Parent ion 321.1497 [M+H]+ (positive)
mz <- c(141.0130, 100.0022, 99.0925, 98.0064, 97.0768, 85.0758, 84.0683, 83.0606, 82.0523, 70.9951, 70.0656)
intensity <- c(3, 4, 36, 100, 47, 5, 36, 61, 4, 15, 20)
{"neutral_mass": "320.1419", "formula": "C14H20N6OS", "fragments": "99.0925 C5H11N2+, 98.0064 C4H4NS+, 97.0768 C5H9N2+, 84.0683 C4H8N2+, 83.0606 C4H7N2+", "groups": "tertiary amine; urea; piperazine; imidazole; thiazole", "smiles": "CN1CCN(C(=O)NCc2cscn2)CC1c1nccn1C", "instrument": "Bruker timsTOF Pro 2", "collision_energy": "60 eV", "ccs": "171.0"}
